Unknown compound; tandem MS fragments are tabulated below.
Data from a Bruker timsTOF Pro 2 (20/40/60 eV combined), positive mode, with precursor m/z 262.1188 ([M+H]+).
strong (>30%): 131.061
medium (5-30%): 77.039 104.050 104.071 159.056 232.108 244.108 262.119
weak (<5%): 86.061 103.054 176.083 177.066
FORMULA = C13H15N3O3
NAME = N-[(1,3-dioxolan-4-yl)methyl]-2-(1H-indazol-3-yl)acetamide
SMILES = O=C(Cc1n[nH]c2ccccc12)NCC1COCO1
